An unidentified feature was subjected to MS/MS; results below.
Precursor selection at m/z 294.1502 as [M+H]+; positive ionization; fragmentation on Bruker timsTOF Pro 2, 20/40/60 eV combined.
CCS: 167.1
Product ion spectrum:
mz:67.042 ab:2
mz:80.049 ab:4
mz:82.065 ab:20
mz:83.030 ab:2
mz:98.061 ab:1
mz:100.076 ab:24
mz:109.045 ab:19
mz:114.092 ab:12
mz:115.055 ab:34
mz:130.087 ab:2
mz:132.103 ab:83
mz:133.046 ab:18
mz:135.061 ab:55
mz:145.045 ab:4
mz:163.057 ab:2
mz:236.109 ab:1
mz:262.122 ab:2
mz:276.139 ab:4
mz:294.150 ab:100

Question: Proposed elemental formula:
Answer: C16H20FNO3
Question: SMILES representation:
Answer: COC1CC(CO)N(C(=O)CC=Cc2ccc(F)cc2)C1
